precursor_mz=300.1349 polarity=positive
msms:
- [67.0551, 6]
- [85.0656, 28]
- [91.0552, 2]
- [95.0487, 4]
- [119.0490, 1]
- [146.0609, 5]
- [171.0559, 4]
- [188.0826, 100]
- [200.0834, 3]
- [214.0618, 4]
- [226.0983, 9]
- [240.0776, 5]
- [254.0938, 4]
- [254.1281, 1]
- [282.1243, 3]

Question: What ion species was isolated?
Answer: [M+H]+
Question: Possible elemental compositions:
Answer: C16H17N3O3 (+2.1 ppm), C14H19F2N3S (+2.8 ppm), C10H19F2N3O5 (-5.5 ppm), C16H17F4N (-7.0 ppm), C13H21N3O3S (-9.2 ppm); 31 CHNOPSFCl formulas within 10 ppm
Question: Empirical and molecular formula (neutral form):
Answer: C16H17N3O3
Question: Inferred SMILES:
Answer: c1ccccc1Oc1cnc(NC(=O)C2CCCCO2)nc1
Question: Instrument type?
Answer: Bruker timsTOF Pro 2
Question: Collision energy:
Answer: 40 eV
Question: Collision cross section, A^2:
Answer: 173.6
